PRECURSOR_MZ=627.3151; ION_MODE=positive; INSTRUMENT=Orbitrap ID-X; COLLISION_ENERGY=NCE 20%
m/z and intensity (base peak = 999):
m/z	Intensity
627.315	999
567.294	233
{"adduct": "[M+Na]+", "candidate_formulas": "C32H52ClF2O4P (-0.2 ppm), C19H45F5N10O4S (-1.2 ppm), C33H48O10 (+1.9 ppm); 191 CHNOPSFCl formulas within 5 ppm", "formula": "C33H48O10", "fragments": "567.294 C31H44NaO8+", "smiles": "C=C1C(OC(C)=O)CCC2(C)C(OC(C)=O)C(OC(C)=O)C3=C(C)CC(OC(=O)C(C)CC)C(C(OC(C)=O)C12)C3(C)C", "reported_from": "Taxus wallichiana"}
